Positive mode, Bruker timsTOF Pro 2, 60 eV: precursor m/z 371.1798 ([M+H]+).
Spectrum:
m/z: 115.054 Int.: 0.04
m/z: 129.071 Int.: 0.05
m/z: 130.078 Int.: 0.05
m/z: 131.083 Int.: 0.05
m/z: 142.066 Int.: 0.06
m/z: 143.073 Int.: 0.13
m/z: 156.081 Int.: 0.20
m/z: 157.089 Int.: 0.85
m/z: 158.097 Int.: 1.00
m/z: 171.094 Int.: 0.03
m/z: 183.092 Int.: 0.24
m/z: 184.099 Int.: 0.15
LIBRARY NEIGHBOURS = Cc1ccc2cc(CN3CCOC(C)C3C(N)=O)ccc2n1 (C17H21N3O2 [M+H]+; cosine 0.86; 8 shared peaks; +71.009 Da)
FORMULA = C21H26N2O2S
FRAGMENTS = 183.092 C12H11N2+; 158.097 C11H12N+; 157.089 C11H11N+
RDBE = 10
SMILES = Cc1ccc2ncc(CN3C4CC5CCC4(CS3(=O)=O)C5(C)C)cc2c1
